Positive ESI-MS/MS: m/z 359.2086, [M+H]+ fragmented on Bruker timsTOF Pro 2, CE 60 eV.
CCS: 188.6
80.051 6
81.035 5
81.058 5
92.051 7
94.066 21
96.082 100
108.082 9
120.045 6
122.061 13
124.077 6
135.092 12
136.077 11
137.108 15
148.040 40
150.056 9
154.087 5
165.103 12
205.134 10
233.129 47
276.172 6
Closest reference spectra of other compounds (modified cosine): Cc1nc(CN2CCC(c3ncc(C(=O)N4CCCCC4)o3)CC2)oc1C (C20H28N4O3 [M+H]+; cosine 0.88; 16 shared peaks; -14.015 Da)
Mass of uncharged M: 358.2005
Formula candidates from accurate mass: C18H34Cl2F2 (+2.1 ppm), C19H26N4O3 (+2.3 ppm), C19H34O2S2 (+3.6 ppm), C13H28F2N4O5 (-4.1 ppm), C15H22N10O (+9.8 ppm); 44 CHNOPSFCl formulas within 10 ppm
Give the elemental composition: C19H26N4O3
Which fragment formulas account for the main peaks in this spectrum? 233.129 C13H17N2O2+; 148.040 C8H6NO2+; 137.108 C8H13N2+; 96.082 C6H10N+; 94.066 C6H8N+
Which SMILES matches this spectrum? Cc1cnc(CN2CCC(c3ncc(C(=O)N4CCCCC4)o3)CC2)o1
